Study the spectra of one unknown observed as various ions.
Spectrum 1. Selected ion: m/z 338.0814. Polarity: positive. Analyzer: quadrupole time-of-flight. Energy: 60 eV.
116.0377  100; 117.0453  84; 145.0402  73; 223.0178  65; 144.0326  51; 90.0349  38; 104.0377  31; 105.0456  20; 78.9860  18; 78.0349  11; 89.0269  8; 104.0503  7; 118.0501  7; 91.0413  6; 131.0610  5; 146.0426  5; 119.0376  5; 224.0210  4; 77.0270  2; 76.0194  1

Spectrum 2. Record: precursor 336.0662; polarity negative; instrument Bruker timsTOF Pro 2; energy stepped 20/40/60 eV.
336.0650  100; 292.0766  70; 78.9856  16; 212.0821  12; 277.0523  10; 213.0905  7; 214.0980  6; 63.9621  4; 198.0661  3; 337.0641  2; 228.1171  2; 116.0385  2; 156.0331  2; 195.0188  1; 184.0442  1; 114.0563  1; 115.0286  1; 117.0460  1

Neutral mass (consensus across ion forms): 337.0741 from 338.0814 as [M+H]+, 337.0735 from 336.0662 as [M-H]-
{"formula": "C14H15N3O5S", "fragments": "from the [M+H]+ precursor, 223.0178 C9H7N2O3S+, 145.0402 C8H5N2O+, 117.0453 C7H5N2+, 116.0377 C7H4N2+, 78.9860 CH3O2S+", "smiles": "CS(=O)(=O)c1nc(C(=O)N2CCCC2C(=O)O)c2ccccn12", "name": "1-{3-methanesulfonylimidazo[1,5-a]pyridine-1-carbonyl}pyrrolidine-2-carboxylic acid"}
